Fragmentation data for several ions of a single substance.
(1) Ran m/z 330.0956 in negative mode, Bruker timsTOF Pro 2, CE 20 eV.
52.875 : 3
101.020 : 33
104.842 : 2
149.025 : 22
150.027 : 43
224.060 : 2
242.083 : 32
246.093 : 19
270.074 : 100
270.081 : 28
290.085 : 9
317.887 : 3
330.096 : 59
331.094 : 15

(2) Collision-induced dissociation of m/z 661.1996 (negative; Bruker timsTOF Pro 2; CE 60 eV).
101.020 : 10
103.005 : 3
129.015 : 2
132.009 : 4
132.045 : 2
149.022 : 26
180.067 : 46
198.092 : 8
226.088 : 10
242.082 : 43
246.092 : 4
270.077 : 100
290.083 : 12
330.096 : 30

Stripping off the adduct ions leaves 331.1029 from 330.0956 as [M-H]-, 331.1034 from 661.1996 as [2M-H]-.
- what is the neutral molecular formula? C15H16F3NO4
- Formula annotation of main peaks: from the [2M-H]- precursor, 330.096 C15H15F3NO4-, 270.077 C15H12NO4-, 242.082 C14H12NO3-, 180.067 C9H10NO3-, 149.022 C6H4F3O-
- Propose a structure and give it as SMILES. Cc1occ(C(F)(F)F)c1C(=O)NC1CC2CC(C(=O)O)CC21
